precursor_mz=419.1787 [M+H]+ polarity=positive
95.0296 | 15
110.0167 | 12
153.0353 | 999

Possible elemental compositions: C25H23F5 (-1.4 ppm), C22H24F2N2O4 (+2.4 ppm), C19H34Cl2F2OS (+9.3 ppm), C22H27F5S (-9.4 ppm); 158 CHNOPSFCl formulas within 10 ppm. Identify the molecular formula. C22H24F2N2O4. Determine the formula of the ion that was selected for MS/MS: C22H25F2N2O4+. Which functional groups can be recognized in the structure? amide; methoxy; benzene ring; piperazine; aryl fluoride. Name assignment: 1,4-bis(2-fluoro-4-methoxybenzoyl)-2,6-dimethylpiperazine. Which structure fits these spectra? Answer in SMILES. O=C(c1ccc(OC)cc1F)N1CC(C)N(C(=O)c2ccc(OC)cc2F)C(C)C1. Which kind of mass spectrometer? Bruker timsTOF Pro 2. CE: 40 eV. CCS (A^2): 199.3.
